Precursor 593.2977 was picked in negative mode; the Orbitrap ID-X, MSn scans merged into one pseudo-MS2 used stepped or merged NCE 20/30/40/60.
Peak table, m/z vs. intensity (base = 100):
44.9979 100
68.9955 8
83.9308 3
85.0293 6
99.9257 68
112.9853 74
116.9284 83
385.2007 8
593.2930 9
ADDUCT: [M+HCOO]-
FORMULA: C30H44O9
RDBE: 9
NP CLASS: Terpenoids / Steroids / Cardenolides
GROUPS: lactone; aldehyde; alcohol; methoxy; steroid-type tetracycle
SMILES: COC1CC(OC2CCC3(C=O)C4CCC5(C)C(C6=CC(=O)OC6)CCC5(O)C4CCC3(O)C2)OC(C)C1O
NAME: Cymarin
MAIN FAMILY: Apocynaceae
